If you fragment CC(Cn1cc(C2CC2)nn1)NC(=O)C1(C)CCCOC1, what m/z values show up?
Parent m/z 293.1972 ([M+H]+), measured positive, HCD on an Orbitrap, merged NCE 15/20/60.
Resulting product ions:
      m/z intensité attribution
-----------------------------
  43.0177         3    C2H3O+
  44.0493         6    C2H6N+
  57.0332        16    C3H5O+
  59.0489         2    C3H7O+
  96.0804        11   C6H10N+
  99.0801        47   C6H11O+
 114.0548        11  C5H8NO2+
 126.0909         9  C7H12NO+
 184.1332       100 C10H18NO2+
 293.1977         6 C15H25N4O2+
